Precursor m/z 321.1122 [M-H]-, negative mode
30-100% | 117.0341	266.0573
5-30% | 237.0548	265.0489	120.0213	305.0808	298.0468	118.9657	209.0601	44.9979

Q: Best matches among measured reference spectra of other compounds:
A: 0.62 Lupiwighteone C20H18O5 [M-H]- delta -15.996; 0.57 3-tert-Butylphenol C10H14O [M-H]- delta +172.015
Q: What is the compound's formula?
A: C20H18O4
Q: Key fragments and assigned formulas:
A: 305.0808 C19H13O4-; 266.0573 C16H10O4-; 265.0489 C16H9O4-; 237.0548 C15H9O3-; 209.0601 C14H9O2-; 117.0341 C8H5O-
Q: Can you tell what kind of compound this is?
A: Phenylpropanoids and polyketides > Flavonoids > Flavones
Q: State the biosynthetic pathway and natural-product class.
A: Shikimates and Phenylpropanoids > Flavonoids > Flavones
Q: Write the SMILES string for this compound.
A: CC(C)=CCc1cc2c(=O)cc(-c3ccc(O)cc3)oc2cc1O
Q: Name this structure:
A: Licoflavone A
Q: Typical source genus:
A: Glycyrrhiza
Q: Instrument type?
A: Orbitrap ID-X
Q: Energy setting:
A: NCE 60
